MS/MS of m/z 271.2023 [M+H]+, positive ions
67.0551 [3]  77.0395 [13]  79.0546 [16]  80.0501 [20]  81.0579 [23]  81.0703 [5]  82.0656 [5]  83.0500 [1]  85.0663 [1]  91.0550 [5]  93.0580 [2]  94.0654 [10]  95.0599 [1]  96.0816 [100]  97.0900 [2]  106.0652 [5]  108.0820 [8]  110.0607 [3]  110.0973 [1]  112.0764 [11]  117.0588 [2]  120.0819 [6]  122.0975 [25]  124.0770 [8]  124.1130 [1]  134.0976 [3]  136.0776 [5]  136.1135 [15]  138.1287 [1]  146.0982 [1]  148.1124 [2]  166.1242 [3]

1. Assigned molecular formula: C14H26N2O3
2. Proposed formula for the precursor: C14H27N2O3+
3. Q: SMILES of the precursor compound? CCOC1CC(CN2CCCC(O)(CC(N)=O)C2)C1
4. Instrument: Bruker timsTOF Pro 2
5. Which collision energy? 60 eV
6. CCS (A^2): 161.2
